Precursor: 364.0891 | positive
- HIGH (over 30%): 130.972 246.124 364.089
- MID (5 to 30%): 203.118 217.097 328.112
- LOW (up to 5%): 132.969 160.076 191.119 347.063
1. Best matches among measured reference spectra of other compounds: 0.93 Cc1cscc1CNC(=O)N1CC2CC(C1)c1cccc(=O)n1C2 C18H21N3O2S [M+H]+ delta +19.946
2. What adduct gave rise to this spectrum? [M+H]+
3. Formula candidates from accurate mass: C20H11F2N3O2 (-0.3 ppm), C10H18ClN9S2 (+0.9 ppm), C17H18ClN3O2S (+2.7 ppm), C12H10FN9O4 (-5.9 ppm), C10H21Cl2FN5O2P (+6.7 ppm); 116 CHNOPSFCl formulas within 10 ppm
4. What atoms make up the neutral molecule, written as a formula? C17H18ClN3O2S
5. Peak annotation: 347.063 C17H16ClN2O2S+, 328.112 C17H18N3O2S+, 246.124 C13H16N3O2+, 217.097 C12H13N2O2+, 130.972 C5H4ClS+
6. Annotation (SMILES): O=C(NCc1ccc(Cl)s1)N1CC2CC(C1)c1cccc(=O)n1C2
7. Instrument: Bruker timsTOF Pro 2
8. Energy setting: 20 eV
9. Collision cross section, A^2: 169.5
